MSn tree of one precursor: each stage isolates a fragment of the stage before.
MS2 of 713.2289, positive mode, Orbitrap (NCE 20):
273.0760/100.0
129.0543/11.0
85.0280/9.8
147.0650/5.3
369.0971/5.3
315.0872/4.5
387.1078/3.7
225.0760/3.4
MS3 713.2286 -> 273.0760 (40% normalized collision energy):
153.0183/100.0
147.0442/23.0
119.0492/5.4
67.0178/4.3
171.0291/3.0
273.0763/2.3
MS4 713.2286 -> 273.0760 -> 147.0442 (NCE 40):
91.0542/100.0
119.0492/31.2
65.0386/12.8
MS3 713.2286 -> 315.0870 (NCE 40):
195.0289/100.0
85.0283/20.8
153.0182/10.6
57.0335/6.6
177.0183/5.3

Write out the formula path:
C32H41O18+ -(C17H28O13)-> C15H13O5+ -(C6H6O3)-> C9H7O2+
C32H41O18+ -(C15H26O12)-> C17H15O6+
Ion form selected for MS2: [M+H]+. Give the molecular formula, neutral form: C32H40O18. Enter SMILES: O1C(C)C(O)C(O)C(O)C1OC1C(Oc2cc(O)c3c(c2)OC(c2ccc(O)cc2)CC3=O)OC(COC2OCC(O)C(O)C2O)C(O)C1O. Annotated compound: Theaflavanoside II. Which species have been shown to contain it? Camellia sinensis.
